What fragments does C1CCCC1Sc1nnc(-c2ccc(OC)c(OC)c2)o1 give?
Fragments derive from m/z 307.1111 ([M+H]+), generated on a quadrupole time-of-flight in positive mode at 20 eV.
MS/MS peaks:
Tall, > 30 %: 239.049 [C10H11N2O3S+]. Medium, 5–30 %: 181.074; 196.043; 241.046; 307.111 [C15H19N2O3S+]. Short, ≤ 5 %: 163.064; 165.055.
Ion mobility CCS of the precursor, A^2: 175.9
